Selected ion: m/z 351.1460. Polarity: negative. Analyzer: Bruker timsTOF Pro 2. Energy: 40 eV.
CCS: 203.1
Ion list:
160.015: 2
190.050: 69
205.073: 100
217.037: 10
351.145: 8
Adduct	[M-H]-
Formula	C19H20N4O3
Smiles	Cn1c(=O)c2cc(NC(=O)CCCc3ccccc3)cnc2n(C)c1=O
